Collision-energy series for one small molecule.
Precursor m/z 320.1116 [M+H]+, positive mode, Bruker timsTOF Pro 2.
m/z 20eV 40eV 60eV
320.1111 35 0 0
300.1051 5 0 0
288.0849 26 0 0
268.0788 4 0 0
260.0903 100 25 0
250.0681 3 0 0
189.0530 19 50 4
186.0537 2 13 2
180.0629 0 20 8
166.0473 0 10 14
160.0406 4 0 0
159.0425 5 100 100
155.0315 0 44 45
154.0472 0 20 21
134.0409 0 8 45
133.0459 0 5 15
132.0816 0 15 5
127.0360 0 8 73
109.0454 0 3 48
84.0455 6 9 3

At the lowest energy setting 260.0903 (C12H13F3NO2+) is the base peak; at the highest, 159.0425 (C8H6F3+) is.
Formula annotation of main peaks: 288.0849 C13H13F3NO3+, 260.0903 C12H13F3NO2+, 189.0530 C9H8F3O+, 186.0537 C9H7F3N+, 159.0425 C8H6F3+. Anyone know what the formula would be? C14H16F3NO4. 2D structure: COC(C(=O)NC1COCC1O)c1ccccc1C(F)(F)F.
